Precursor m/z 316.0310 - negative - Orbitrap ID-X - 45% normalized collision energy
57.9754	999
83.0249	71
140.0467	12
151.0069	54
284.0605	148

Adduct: [M-H]-
Formula: C15H12ClN3OS
Groups: methoxy, benzene ring, aryl chloride
Name: 4-(4-chlorophenyl)-5-(2-methoxyphenyl)-4H-1,2,4-triazole-3-thiol
Smiles: COc1ccccc1-c1n[nH]c(=S)n1-c1ccc(Cl)cc1
